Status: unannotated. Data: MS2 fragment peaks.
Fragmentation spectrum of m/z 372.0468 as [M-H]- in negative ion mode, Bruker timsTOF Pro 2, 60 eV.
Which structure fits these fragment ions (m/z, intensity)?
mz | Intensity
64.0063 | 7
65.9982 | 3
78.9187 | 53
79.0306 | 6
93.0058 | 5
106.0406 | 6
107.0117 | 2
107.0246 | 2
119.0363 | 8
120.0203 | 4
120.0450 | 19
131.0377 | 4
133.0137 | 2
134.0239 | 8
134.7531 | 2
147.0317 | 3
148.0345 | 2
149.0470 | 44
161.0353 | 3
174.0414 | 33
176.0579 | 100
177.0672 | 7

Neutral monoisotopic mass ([M-H]-): 372.0468 + 1.0073 = 373.0541 Da
The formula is C16H16BrN5O (+0.7 ppm, RDBE 11).
Subformula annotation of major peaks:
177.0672 C7H7N5O-, loss of C9H8Br
176.0579 C7H6N5O-, loss of C9H9Br
174.0414 C7H4N5O-, loss of C9H11Br
149.0470 C6H5N4O-, loss of C10H10BrN
134.0239 C5H2N4O-, loss of C11H13BrN
119.0363 C5H3N4-, loss of C11H12BrNO
78.9187 Br-, loss of C16H15N5O; bromide
Identity: 6-{3-[(2-bromophenyl)methyl]azetidin-1-yl}-1-methyl-1H,4H,5H-pyrazolo[3,4-d]pyrimidin-4-one, C16H16BrN5O, structure Cn1ncc2c(=O)[nH]c(N3CC(Cc4ccccc4Br)C3)nc21.
